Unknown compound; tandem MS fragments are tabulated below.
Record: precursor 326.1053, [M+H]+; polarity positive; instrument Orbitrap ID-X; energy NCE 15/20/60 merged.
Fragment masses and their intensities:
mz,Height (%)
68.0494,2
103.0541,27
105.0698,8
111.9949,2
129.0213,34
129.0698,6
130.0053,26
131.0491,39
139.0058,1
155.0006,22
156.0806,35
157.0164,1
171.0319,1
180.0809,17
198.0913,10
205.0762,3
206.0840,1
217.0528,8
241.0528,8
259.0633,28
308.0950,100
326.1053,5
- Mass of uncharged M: 325.0982
- Major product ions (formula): 308.0950 C18H15ClN3+, 156.0806 C11H10N+, 131.0491 C9H7O+
- Assign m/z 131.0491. C9H7O+
- Neutral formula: C18H16ClN3O
- What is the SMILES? c1ccccc1C(CC(=O)Nc1ccc(Cl)cn1)n1cccc1
